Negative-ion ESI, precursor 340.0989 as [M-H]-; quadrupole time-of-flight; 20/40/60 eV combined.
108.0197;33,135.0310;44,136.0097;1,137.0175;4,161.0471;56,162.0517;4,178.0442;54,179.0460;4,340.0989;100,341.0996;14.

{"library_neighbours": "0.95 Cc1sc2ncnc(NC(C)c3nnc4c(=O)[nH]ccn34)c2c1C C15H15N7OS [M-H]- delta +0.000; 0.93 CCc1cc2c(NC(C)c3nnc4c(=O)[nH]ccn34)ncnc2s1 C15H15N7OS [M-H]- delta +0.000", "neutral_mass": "341.1059", "candidate_formulas": "C15H15N7OS (+0.9 ppm), C13H20N5O2PS (-4.0 ppm), C11H21ClFN5O2S (-7.8 ppm); 75 CHNOPSFCl formulas within 10 ppm", "formula": "C15H15N7OS", "fragments": "178.0442 C8H8N3S-, 161.0471 C7H5N4O-, 135.0310 C5H3N4O-", "smiles": "Cc1nc(NC(C)c2nnc3c(=O)[nH]ccn23)c2c(C)csc2n1"}
